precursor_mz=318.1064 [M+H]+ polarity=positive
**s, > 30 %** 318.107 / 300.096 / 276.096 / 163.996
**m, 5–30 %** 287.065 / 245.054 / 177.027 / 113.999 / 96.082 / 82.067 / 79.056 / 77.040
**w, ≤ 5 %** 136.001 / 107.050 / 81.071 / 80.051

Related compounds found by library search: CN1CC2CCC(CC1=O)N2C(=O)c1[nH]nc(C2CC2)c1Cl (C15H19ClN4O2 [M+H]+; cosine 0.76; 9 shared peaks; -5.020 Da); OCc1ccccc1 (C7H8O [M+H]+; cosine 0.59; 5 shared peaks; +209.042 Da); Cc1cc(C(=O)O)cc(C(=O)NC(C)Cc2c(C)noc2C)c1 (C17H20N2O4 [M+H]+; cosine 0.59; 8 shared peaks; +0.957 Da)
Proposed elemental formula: C13H14F3N3O3
IHD? 7
Which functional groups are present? amide, lactam, pyrrolidine, trifluoromethyl
Annotation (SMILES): CN1CC2CCC(CC1=O)N2C(=O)c1ncoc1C(F)(F)F
Instrument: Bruker timsTOF Pro 2
CE: 20/40/60 eV combined
Collision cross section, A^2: 161.0
